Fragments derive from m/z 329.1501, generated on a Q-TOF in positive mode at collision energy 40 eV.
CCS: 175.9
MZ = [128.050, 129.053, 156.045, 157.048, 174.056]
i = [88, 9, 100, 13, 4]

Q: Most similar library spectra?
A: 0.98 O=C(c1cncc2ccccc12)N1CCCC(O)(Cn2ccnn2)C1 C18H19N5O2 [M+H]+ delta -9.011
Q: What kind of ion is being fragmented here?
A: [M+H]+
Q: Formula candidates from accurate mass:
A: C18H20N2O4 (+1.6 ppm), C16H25FN2S2 (-4.6 ppm), C12H22F2N2O6 (-5.4 ppm), C19H21FN2S (+5.7 ppm); 49 CHNOPSFCl formulas within 10 ppm
Q: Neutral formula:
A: C18H20N2O4
Q: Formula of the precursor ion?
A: C18H21N2O4+
Q: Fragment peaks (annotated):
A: 156.045 C10H6NO+, 128.050 C9H6N+
Q: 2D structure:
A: O=C(O)CCN(CC1CCCO1)C(=O)c1cncc2ccccc12
